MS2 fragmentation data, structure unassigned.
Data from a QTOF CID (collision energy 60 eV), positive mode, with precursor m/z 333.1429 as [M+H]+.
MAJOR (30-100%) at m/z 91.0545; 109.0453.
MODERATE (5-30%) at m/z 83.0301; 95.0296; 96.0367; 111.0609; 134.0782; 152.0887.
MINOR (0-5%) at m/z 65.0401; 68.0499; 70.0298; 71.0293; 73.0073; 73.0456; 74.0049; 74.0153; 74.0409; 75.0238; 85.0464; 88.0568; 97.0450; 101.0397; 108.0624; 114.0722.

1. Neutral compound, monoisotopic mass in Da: 332.1348
2. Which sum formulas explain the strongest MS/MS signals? 111.0609 C7H8F+; 109.0453 C7H6F+; 91.0545 C7H7+
3. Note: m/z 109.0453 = C7H6F+
4. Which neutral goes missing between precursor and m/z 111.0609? C8H12F2N2O3
5. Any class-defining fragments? 109.0453 = fluorobenzyl, 91.0545 = benzyl/tropylium
6. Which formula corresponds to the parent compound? C15H19F3N2O3
7. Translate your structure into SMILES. CC1(C(F)F)CN(C(=O)NCc2ccc(CO)c(F)c2)CCO1
